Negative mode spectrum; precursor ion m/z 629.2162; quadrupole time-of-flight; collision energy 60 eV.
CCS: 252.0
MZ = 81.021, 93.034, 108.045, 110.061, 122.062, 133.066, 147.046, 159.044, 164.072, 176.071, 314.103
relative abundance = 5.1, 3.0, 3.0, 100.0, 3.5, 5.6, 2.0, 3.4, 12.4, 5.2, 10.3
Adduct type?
[2M-H]-
Identify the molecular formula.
C17H17NO5
Parent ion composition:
C34H33N2O10-
Proposed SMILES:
Cc1oc(CNC(=O)C2COc3ccccc3C2)cc1C(=O)O
